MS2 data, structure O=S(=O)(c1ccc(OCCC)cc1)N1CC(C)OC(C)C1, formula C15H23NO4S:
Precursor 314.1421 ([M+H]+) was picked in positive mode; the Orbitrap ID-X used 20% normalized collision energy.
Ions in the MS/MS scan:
|mass|rel. int.|
|-----|-----|
|58.065|2|
|98.096|42|
|109.028|3|
|114.091|18|
|115.099|6|
|151.075|2|
|156.995|8|
|183.048|6|
|199.042|100|
|314.142|26|
